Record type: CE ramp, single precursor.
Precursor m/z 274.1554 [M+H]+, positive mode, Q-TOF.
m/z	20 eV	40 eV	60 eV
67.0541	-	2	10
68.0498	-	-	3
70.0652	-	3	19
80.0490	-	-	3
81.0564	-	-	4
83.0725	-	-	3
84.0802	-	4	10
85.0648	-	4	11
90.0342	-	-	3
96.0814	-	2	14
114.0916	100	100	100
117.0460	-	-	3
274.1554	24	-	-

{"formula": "C15H19N3O2", "smiles": "N#Cc1ccc(NC(=O)CCN2CCCC2CO)cc1"}
